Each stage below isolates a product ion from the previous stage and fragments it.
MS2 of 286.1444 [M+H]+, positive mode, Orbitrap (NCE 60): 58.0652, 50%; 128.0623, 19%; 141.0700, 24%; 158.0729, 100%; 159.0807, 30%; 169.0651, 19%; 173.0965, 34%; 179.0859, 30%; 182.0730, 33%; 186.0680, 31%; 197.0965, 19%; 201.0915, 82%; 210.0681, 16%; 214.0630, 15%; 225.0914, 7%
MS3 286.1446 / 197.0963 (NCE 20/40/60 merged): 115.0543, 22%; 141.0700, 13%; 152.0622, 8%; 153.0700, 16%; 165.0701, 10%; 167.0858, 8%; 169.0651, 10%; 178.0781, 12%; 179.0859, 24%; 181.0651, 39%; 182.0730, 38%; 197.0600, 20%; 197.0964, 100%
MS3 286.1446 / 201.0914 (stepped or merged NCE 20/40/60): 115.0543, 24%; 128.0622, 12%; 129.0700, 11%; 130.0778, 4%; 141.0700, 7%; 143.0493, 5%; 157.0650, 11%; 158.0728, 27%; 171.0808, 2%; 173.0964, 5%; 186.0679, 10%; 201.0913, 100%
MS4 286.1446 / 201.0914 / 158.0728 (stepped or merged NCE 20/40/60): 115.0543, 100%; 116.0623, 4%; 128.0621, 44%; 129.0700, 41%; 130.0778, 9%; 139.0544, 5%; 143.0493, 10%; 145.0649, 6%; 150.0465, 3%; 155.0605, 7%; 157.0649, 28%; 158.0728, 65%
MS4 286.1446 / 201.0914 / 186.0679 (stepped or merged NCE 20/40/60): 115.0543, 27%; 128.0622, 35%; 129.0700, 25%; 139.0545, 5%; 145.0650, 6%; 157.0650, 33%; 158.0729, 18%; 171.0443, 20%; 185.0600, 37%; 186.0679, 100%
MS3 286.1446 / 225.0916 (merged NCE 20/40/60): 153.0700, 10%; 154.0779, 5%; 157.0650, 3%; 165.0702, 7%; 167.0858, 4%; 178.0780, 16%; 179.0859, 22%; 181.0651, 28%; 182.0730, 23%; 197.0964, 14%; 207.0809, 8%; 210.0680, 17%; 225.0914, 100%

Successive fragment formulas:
C17H20NO3+, minus C3H7NO2 gives C14H13O+
C17H20NO3+, minus C4H7NO gives C13H13O2+, minus C2H3O gives C11H10O+
C17H20NO3+, minus C4H7NO gives C13H13O2+, minus CH3 gives C12H10O2+
C17H20NO3+, minus C2H7NO gives C15H13O2+
Question: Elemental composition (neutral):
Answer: C17H19NO3
Question: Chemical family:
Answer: Galanthamine-type amaryllidaceae alkaloids
Question: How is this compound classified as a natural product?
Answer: Alkaloids / Tyrosine alkaloids / Amarylidaceae alkaloids
Question: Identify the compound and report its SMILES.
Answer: COc1ccc2c3c1OC1CC(=O)C=CC31CCN(C)C2
Question: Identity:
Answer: Galanthaminone
Question: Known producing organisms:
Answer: Ungernia victoris, Leucojum aestivum, Galanthus elwesii, Ungernia sewerzowii and others
